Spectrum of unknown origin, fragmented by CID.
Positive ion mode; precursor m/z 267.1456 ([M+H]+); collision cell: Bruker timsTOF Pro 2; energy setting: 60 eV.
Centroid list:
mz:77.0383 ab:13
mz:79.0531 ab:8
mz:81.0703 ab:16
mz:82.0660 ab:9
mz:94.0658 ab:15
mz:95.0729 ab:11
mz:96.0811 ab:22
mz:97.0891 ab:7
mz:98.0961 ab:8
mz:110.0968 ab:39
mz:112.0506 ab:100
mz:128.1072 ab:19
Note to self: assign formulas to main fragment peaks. 128.1072 C7H14NO+; 112.0506 C4H6N3O+; 110.0968 C7H12N+; 96.0811 C6H10N+; 95.0729 C6H9N+; 94.0658 C6H8N+; 81.0703 C6H9+; 77.0383 C6H5+
What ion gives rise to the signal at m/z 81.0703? C6H9+
What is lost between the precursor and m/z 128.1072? C5H5N3O2
Determine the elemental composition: C12H18N4O3
Sum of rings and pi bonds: 6
Annotated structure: Cn1cnn(CC(=O)N2CCCC3COCC32)c1=O
